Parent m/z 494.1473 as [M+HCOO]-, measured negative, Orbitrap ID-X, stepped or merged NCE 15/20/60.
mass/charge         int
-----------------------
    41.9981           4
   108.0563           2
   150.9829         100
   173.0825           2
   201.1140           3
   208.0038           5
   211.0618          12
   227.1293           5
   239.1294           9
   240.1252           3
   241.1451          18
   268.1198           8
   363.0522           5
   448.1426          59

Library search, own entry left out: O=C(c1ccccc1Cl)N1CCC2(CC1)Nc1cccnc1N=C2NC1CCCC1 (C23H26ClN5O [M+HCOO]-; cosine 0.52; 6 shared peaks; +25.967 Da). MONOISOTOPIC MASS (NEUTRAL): 449.1497. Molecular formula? C21H22F3N5OS. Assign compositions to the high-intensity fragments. 448.1426 C21H21F3N5OS-, 241.1451 C14H17N4-, 150.9829 C5H2F3S-. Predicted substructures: amide; pyridine; pyrrolidine; thiophene; trifluoromethyl. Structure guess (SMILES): C1CCCC1NC1=Nc2ncccc2NC12CCN(C(=O)c1ccc(C(F)(F)F)s1)C2.
